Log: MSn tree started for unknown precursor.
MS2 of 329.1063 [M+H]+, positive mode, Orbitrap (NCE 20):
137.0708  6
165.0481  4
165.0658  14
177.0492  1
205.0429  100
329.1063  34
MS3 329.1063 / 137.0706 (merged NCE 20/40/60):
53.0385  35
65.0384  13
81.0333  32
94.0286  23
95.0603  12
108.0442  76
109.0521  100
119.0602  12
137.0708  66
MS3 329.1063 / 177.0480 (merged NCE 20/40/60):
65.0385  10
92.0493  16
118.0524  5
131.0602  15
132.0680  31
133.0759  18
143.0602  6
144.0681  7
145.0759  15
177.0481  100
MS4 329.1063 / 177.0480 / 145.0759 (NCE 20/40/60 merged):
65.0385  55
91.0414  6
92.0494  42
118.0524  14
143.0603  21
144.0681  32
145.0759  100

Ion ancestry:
C16H17N4O2S+, minus C9H8N2OS gives C7H9N2O+
C16H17N4O2S+, minus C7H8N2O2 gives C9H9N2S+, minus S gives C9H9N2+
Provide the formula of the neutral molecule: C16H16N4O2S
Structure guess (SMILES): Cc1ccc(C=NNC(=O)CSc2nc3ccccc3n2C)o1
